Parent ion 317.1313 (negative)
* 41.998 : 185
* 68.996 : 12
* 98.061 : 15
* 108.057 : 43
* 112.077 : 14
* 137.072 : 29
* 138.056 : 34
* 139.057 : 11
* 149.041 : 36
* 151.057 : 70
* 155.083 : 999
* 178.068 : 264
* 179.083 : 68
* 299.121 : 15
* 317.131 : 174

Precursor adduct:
[M-H]-
Formula:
C17H19FN2O3
How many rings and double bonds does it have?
9
Write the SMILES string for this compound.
Cc1c(CNC(=O)C2CCN(C)C(=O)C2)oc2ccc(F)cc12
MS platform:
Orbitrap ID-X
CE:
30% (normalized)
